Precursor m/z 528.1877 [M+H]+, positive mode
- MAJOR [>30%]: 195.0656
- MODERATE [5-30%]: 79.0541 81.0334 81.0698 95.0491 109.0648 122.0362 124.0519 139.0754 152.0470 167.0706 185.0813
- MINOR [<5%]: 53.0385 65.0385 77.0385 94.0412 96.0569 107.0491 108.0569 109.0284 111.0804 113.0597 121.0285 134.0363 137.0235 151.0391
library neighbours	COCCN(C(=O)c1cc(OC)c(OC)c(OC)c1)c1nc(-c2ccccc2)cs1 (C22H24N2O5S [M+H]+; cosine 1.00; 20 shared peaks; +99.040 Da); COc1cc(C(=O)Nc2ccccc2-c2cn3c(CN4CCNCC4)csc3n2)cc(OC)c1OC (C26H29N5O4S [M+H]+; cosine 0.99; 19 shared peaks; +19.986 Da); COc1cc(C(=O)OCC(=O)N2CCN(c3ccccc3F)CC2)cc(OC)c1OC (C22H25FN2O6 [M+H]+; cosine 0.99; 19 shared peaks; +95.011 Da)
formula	C27H29NO10
class	Benzene and substituted derivatives / Benzoic acids and derivatives
name	Pirozadil
smiles	COc1cc(C(=O)OCc2cccc(COC(=O)c3cc(OC)c(OC)c(OC)c3)n2)cc(OC)c1OC
instrument	Orbitrap ID-X
collision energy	60% (normalized)
